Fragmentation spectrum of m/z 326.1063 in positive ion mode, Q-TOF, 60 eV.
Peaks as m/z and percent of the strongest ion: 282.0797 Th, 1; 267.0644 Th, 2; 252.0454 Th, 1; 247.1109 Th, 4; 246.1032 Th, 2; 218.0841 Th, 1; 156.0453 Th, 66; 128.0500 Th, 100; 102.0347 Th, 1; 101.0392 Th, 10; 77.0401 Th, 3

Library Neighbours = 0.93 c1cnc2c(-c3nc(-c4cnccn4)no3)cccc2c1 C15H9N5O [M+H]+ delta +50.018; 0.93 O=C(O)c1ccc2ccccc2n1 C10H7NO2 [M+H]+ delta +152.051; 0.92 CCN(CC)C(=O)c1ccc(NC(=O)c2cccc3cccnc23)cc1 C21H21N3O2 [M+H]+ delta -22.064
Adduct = [M+H]+
Candidate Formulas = C18H16ClN3O (+2.6 ppm), C8H17ClFN9S (-3.1 ppm), C13H16FN5O2S (-5.7 ppm); 58 CHNOPSFCl formulas within 10 ppm
Formula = C18H16ClN3O
Precursor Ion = C18H17ClN3O+
Diagnostic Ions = 77.0401 = phenyl
Smiles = CN(C)c1cc(NC(=O)c2cccc3cccnc23)ccc1Cl
